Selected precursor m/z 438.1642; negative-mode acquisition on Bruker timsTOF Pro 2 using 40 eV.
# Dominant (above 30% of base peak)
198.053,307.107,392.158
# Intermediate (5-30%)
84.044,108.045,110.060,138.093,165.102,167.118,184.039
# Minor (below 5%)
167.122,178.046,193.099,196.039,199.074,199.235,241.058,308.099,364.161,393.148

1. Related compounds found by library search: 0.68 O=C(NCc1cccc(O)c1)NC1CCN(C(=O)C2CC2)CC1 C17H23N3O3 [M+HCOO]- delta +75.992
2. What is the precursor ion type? [M+HCOO]-
3. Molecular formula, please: C20H22F3N3O2
4. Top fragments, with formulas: 392.158 C20H21F3N3O2-; 307.107 C16H14F3N2O-; 198.053 C10H7F3N-; 184.039 C9H5F3N-; 165.102 C9H13N2O-; 110.060 C6H8NO-; 108.045 C6H6NO-; 84.044 C4H6NO-
5. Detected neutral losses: CH2O2 (formic acid from the adduct) to 392.158
6. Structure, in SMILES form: Cn1c(C(=O)N2CCC(NC(=O)C3CC3)CC2)cc2cc(C(F)(F)F)ccc21
